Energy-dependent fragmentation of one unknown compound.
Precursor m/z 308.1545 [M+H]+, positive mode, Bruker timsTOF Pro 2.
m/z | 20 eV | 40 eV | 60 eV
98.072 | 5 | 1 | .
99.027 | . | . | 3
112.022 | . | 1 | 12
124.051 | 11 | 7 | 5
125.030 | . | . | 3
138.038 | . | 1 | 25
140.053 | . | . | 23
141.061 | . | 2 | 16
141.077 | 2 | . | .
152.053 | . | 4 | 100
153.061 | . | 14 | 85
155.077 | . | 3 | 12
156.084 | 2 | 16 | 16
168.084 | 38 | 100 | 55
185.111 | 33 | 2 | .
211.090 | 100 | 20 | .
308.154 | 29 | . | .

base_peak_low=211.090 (C10H15N2OS+); base_peak_high=152.053 (C8H10NS+)
Question: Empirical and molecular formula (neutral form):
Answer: C14H21N5OS
Question: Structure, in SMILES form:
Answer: Cn1cc(NC(=O)NCCc2nc(C(C)(C)C)cs2)cn1
